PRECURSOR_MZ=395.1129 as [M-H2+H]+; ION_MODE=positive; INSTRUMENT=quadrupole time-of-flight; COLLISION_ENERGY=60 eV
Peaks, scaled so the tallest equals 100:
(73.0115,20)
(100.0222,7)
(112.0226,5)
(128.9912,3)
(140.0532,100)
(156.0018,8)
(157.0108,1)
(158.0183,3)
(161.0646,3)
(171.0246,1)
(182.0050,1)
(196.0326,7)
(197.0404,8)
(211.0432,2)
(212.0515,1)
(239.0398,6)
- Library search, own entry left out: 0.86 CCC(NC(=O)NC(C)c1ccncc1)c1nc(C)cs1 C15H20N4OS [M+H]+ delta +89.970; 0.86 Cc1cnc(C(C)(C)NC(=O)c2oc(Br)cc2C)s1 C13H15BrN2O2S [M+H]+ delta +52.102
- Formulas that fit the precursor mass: C16H21FN6OS2 (+2.6 ppm), C9H26Cl2N8O3S (-3.3 ppm), C11H21F5N6S2 (+5.9 ppm), C18H22ClFN4OS (+6.5 ppm); 172 CHNOPSFCl formulas within 10 ppm
- Write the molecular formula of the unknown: C18H22ClFN4OS
- Elemental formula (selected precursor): C18H21ClFN4OS+
- Fragmentation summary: 196.0326 C10H8ClFN+; 161.0646 C10H8FN+; 156.0018 C7H4ClFN+; 140.0532 C7H10NS+
- Substructure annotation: aniline nitrogen, urea, benzene ring, pyrrolidine, thiazole, aryl fluoride, aryl chloride
- Structure, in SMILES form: Cc1cnc(C(C)(C)NC(=O)NC2CCN(c3ccc(Cl)c(F)c3)C2)s1
